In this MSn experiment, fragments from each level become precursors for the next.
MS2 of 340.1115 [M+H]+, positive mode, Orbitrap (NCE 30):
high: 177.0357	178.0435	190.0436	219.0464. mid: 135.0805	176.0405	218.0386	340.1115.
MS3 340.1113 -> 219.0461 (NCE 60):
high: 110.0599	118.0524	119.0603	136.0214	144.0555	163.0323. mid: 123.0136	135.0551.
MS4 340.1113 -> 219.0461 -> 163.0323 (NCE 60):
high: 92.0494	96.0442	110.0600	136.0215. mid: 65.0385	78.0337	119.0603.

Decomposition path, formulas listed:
C18H18N3O2S+ -(C8H9O)-> C10H9N3OS+ -(C2H2NO)-> C8H7N2S+
Formula: C18H17N3O2S
Smiles: Cc1ccc(OCC(=O)Nc2ncc(-c3ccccn3)s2)c(C)c1
